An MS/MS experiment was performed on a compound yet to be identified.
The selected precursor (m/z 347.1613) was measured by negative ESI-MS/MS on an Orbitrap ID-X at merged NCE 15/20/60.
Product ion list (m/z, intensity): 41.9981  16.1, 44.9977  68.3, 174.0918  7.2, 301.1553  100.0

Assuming [M+HCOO]-, what neutral mass results? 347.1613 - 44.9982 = 302.1631 Da.
Mass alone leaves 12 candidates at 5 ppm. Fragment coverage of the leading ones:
C17H22N2O3 +0.2 ppm, 100%
C15H24F2N2S +0.9 ppm, 100%
C10H22N8OS -2.1 ppm, 100%
Parsimony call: C17H22N2O3 (+0.2 ppm, RDBE 8) beats C15H24F2N2S, which covers the fragments equally but needs more heteroatom kinds.
Product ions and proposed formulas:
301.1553 C17H21N2O3-, loss of formic acid from the adduct (CH2O2)
174.0918 C11H12NO-, loss of C7H11NO4
41.9981 CNO-, loss of C17H23NO4; cyanate
Observed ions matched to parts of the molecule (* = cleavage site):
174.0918 *N(*)C(=O)C1(Cc2ccccc2)CC1
The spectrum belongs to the C17H22N2O3 compound NC(=O)C1(O)CCN(C(=O)C2(Cc3ccccc3)CC2)CC1.
